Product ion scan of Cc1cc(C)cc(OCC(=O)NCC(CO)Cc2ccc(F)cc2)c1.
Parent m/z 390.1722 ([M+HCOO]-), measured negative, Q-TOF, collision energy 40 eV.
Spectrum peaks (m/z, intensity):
(75.0092,13%) (120.0819,100%) (121.0657,48%) (132.0806,3%) (132.0858,2%) (135.0613,4%) (151.0566,37%) (286.1629,19%)
Collision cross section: 194.1
